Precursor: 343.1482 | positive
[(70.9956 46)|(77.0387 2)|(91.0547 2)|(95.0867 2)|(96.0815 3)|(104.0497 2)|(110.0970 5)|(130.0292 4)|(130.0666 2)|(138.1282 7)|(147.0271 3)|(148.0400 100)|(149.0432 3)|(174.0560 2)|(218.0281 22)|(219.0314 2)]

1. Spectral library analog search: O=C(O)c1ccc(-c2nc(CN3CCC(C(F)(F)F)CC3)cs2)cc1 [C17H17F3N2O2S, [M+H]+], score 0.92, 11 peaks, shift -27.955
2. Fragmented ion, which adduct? [M+H]+
3. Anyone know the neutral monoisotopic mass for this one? 342.1402
4. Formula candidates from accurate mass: C19H22N2O2S (+2.1 ppm), C17H24FO4P (+3.8 ppm), C11H21ClF2N6O2 (+7.8 ppm), C10H21F2N6O3P (+8.3 ppm), C9H17F3N8O3 (+9.8 ppm); 66 CHNOPSFCl formulas within 10 ppm
5. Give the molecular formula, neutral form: C19H22N2O2S
6. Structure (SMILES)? O=C(O)c1ccc(-c2nc(CN3CCCC4(CC3)CC4)cs2)cc1
7. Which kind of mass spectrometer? Bruker timsTOF Pro 2
8. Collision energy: 60 eV
9. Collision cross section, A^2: 185.8
